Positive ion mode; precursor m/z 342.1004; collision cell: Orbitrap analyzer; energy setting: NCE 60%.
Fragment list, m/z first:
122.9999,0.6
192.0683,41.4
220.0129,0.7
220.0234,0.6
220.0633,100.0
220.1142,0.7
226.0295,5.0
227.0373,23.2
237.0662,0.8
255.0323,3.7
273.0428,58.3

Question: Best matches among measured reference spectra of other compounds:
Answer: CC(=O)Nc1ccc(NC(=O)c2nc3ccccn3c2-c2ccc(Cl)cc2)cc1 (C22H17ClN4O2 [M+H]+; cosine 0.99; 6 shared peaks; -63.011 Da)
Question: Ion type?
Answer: [M+H]+
Question: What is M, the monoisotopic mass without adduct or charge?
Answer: 341.0931
Question: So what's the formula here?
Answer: C18H16ClN3O2
Question: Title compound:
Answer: 4-[3-(4-CHLOROPHENYL)IMIDAZO[1,2-A]PYRIDINE-2-CARBONYL]MORPHOLINE
Question: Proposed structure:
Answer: O=C(c1nc2ccccn2c1-c1ccc(Cl)cc1)N1CCOCC1
